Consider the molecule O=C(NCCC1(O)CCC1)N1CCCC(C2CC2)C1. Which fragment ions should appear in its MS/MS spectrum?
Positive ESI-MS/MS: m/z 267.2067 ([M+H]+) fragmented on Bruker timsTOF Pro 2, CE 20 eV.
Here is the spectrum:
Mass         int          assignment
110.0967     146          C7H12N+
126.1279     126          C8H16N+
152.1073     836          C9H14NO+
181.1341     105          C10H17N2O+
249.1968     1000         C15H25N2O+
267.2076     106          C15H27N2O2+
